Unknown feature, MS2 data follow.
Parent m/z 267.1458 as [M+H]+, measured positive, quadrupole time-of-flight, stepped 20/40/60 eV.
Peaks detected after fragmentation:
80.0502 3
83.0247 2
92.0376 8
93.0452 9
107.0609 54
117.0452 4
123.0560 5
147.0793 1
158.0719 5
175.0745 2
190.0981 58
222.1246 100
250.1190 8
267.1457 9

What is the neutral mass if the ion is [M+H]+? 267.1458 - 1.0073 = 266.1385 Da.
Within 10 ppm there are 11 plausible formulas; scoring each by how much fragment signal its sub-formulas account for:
C12H18N4O3 +2.4 ppm, 98%
C7H19ClN8O +5.6 ppm, 65%
C10H15FN8 -6.9 ppm, 33%
Fragment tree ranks C12H18N4O3 first (+2.4 ppm, RDBE 6).
My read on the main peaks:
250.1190 C12H16N3O3+, loss of ammonia (H3N)
222.1246 C11H16N3O2+, loss of formamide (or NH3 + CO) (CH3NO)
190.0981 C10H12N3O+, loss of C2H7NO2
107.0609 C6H7N2+, loss of C6H12N2O3
93.0452 C5H5N2+, loss of C7H14N2O3
Interpreted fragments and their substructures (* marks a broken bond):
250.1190 *C(=O)C1CC(OC)CN1c1nc(C)cc(OC)n1
222.1246 *C1CC(OC)CN1c1nc(C)cc(OC)n1
93.0452 *c1cc(C)nc(*)n1
This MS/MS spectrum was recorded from NC(=O)C1CC(OC)CN1c1nc(C)cc(OC)n1, which has the formula C12H18N4O3.
